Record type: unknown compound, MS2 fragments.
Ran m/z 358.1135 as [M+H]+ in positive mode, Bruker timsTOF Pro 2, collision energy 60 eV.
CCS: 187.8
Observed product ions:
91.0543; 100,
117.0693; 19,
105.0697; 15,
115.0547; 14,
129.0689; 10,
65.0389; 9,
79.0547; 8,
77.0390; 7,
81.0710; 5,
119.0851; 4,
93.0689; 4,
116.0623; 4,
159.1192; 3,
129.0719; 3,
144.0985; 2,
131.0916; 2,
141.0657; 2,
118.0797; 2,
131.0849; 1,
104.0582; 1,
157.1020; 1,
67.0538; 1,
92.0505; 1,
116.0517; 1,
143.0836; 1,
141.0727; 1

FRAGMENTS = 117.0693 C9H9+; 105.0697 C8H9+; 91.0543 C7H7+
DIAGNOSTIC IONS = 91.0543 = benzyl/tropylium; 77.0390 = phenyl
FORMULA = C16H23NO4S2
SMILES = O=S1(=O)CCC(NS(=O)(=O)c2ccc(C3CCCCC3)cc2)C1
